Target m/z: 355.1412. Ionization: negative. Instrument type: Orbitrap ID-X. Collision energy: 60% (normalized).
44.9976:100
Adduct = [M+HCOO]-
Formula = C17H18N4O2
Groups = amide, benzene ring, indole, pyrazole
Smiles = Cc1cc2cc(CNC(=O)c3cnn4c3OCCC4)ccc2[nH]1
